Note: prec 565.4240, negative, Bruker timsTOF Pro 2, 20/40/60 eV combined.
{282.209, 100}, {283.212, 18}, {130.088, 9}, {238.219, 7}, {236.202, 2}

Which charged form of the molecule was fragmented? [2M-H]-
MONOISOTOPIC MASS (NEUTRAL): 283.2147
Which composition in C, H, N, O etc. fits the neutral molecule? C16H29NO3
Double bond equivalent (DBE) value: 3
Translate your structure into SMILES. CC(C)CC(NC(=O)C1CCC(C(C)C)CC1)C(=O)O
